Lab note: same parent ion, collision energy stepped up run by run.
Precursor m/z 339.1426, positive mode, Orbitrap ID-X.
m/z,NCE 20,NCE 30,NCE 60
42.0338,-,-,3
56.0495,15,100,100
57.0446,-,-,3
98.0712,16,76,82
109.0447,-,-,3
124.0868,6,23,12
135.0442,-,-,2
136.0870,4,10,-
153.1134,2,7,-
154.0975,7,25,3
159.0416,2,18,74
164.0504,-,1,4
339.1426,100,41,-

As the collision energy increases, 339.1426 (C16H18F3N4O+) gives way to 56.0495 (C3H6N+) as the dominant ion.
adduct: [M+H]+
fragments: 159.0416 C8H6F3+; 124.0868 C6H10N3+; 98.0712 C4H8N3+; 56.0495 C3H6N+
formula: C16H17F3N4O
smiles: Cc1nc(C)n(C2CN(C(=O)Cc3ccccc3C(F)(F)F)C2)n1
